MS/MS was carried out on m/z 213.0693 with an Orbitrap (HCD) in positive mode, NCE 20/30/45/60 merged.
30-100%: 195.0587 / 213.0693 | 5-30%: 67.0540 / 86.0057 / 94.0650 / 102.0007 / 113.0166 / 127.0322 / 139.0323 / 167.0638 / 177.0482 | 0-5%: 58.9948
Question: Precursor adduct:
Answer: [M+H]+
Question: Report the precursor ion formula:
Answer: C9H13N2O2S+
Question: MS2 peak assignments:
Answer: 195.0587 C9H11N2OS+; 139.0323 C6H7N2S+; 67.0540 C5H7+
Question: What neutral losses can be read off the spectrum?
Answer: H2O (water) to 195.0587
Question: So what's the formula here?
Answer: C9H12N2O2S
Question: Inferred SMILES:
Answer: OC(=O)C1CCCN(c2nccs2)C1
